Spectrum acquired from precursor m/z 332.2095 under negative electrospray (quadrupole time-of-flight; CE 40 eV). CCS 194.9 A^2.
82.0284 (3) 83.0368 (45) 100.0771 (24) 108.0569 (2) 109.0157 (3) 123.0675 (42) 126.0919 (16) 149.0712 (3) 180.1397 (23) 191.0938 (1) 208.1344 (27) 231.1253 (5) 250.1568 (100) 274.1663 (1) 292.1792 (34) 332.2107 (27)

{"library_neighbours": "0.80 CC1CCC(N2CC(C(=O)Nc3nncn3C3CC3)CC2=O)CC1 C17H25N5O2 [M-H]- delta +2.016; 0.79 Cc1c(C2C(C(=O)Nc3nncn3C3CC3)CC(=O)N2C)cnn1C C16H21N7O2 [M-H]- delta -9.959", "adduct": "[M-H]-", "formula": "C17H27N5O2", "fragments": "292.1792 C14H22N5O2-; 123.0675 C5H7N4-; 83.0368 C2H3N4-", "groups": "amide", "smiles": "CC(C)(C)C(=O)NC1CCC(C(=O)Nc2nncn2C2CC2)CC1", "name": "N-(4-cyclopropyl-4H-1,2,4-triazol-3-yl)-4-(2,2-dimethylpropanamido)cyclohexane-1-carboxamide"}
